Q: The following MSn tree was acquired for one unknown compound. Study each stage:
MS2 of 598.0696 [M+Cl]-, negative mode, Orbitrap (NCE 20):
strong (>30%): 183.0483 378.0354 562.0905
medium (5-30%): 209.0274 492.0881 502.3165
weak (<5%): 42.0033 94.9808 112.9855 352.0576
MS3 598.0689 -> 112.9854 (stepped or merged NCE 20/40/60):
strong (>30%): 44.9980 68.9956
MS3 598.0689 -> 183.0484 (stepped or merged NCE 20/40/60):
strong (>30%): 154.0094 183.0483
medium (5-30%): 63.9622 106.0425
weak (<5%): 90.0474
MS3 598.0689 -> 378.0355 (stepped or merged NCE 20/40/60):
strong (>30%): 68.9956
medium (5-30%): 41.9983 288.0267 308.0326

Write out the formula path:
C25H20ClF7NO4S- -(C16H9ClF7NO2)-> C9H11O2S-
1. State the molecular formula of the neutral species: C25H20F7NO4S
2. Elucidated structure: CCS(=O)(=O)c1ccc(CC(=O)Nc2ccc(-c3ccc(C(O)(C(F)(F)F)C(F)(F)F)cc3F)cc2)cc1
